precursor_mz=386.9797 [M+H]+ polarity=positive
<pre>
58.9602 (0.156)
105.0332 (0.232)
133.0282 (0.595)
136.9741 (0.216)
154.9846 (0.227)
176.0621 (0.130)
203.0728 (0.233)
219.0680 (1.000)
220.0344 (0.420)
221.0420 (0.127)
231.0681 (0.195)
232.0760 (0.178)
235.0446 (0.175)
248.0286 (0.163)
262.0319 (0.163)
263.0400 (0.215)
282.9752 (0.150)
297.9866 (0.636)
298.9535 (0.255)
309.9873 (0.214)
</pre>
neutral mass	385.9725
formula	C17H11BrN2O2S
fragments	263.0400 C16H9NOS+, 262.0319 C16H8NOS+, 133.0282 C8H5O2+, 105.0332 C7H5O+
class	Benzofurans / Benzofuranones
smiles	O=C1OC(Nc2nc(-c3cccc(Br)c3)cs2)c2ccccc21
instrument	Orbitrap ID-X
collision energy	60% (normalized)
